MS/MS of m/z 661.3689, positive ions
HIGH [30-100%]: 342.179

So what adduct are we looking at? [2M+Na]+. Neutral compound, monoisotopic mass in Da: 319.1896. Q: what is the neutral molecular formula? C17H25N3O3. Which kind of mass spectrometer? Bruker timsTOF Pro 2. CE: 40 eV. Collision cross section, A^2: 254.3.
